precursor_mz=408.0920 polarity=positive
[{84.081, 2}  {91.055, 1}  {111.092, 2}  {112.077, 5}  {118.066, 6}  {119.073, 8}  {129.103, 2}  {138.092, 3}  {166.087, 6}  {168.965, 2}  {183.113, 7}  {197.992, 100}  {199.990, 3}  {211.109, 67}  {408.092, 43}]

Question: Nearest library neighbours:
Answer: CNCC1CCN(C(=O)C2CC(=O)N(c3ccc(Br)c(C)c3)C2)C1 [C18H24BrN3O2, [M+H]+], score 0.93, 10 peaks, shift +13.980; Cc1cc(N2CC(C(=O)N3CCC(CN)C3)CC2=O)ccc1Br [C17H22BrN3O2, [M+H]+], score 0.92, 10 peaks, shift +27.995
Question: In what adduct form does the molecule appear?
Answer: [M+H]+
Question: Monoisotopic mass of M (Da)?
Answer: 407.0845
Question: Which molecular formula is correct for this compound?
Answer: C18H22BrN3O3
Question: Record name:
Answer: 1-[1-(4-bromo-3-methylphenyl)-5-oxopyrrolidine-3-carbonyl]piperidine-4-carboxamide
Question: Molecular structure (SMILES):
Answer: Cc1cc(N2CC(C(=O)N3CCC(C(N)=O)CC3)CC2=O)ccc1Br
Question: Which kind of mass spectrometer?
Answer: Bruker timsTOF Pro 2
Question: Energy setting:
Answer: 20/40/60 eV combined
Question: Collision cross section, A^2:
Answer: 187.0
